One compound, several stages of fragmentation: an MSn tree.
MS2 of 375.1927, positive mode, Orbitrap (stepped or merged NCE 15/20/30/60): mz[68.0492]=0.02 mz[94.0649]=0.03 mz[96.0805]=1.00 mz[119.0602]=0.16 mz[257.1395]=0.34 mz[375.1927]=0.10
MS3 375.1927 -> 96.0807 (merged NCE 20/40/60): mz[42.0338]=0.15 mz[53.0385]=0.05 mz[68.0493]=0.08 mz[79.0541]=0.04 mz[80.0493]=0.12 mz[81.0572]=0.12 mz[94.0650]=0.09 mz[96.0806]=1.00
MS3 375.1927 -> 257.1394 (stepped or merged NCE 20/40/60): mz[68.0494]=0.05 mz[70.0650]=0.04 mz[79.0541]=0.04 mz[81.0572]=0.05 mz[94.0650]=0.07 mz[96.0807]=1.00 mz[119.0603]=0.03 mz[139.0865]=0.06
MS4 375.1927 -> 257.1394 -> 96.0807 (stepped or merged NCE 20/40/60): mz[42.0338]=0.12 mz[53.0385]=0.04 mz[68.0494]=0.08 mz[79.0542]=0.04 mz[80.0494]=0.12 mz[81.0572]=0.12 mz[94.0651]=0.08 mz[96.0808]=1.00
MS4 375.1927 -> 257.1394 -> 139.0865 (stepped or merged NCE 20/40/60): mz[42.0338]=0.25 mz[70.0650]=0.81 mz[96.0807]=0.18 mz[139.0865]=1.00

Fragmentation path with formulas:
C21H23N6O+ -(C15H13N5O)-> C6H10N+
C21H23N6O+ -(C7H6N2)-> C14H17N4O+ -(C8H7N3O)-> C6H10N+
C21H23N6O+ -(C7H6N2)-> C14H17N4O+ -(C7H6N2)-> C7H11N2O+
Adduct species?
[M+H]+
Formula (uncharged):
C21H22N6O
Compound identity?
Glasdegib
Putative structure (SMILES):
CN1CCC(NC(=O)Nc2ccc(C#N)cc2)CC1c1nc2ccccc2[nH]1
